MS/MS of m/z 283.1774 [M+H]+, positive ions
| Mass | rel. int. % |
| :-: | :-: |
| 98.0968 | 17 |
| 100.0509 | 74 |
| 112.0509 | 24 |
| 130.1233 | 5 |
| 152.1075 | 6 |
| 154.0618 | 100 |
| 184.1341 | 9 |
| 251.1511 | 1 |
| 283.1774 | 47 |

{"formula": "C13H22N4O3", "groups": "amide, methoxy, piperidine", "smiles": "COC1CN(C(=O)CCn2ncn(C)c2=O)CCC1C", "instrument": "Bruker timsTOF Pro 2", "collision_energy": "20/40/60 eV combined"}
